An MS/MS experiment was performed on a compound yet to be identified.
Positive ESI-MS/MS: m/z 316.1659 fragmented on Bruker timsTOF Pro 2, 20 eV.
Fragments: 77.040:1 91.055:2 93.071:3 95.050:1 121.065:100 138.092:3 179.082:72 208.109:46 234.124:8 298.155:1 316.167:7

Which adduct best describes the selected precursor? [M+H]+
Neutral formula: C17H21N3O3
Compound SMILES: CC1Cc2c(C(=O)N3CCCc4occc4C3)n[nH]c2C(C)O1
